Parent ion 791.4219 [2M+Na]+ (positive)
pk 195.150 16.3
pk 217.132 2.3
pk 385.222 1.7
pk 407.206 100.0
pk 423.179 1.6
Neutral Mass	384.2161
Formula	C21H28N4O3
Smiles	COc1cc(-c2noc(CN3CCC(C(=O)N4CCCC4)CC3)n2)ccc1C
Instrument	Bruker timsTOF Pro 2
Collision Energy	40 eV
Ccs	271.7
